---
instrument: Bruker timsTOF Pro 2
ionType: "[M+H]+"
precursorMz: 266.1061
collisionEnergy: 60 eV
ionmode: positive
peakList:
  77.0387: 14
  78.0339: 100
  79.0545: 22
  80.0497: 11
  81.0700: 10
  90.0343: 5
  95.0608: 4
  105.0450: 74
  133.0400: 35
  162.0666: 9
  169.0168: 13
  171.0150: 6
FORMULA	C13H16ClN3O
SMILES	c1(Cl)cncc(NC(=O)N2CCCC3CC32)c1C
